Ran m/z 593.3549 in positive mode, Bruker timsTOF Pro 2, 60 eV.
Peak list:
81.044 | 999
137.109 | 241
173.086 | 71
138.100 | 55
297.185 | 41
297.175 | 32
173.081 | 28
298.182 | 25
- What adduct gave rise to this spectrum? [2M+H]+
- Composition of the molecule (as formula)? C16H20N6
- Propose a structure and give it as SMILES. CC(C)(C)n1cc(CNc2nncn2-c2ccccc2)cn1
